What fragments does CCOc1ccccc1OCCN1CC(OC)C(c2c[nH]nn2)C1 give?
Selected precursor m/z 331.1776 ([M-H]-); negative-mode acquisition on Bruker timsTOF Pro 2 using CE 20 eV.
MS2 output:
strong (>30%): 109.030 [C6H5O2-] 137.060 [C8H9O2-] 331.178 [C17H23N4O3-]
medium (5-30%): 108.022 [C4H2N3O-]
weak (<5%): 193.107
Ion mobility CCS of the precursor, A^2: 182.6
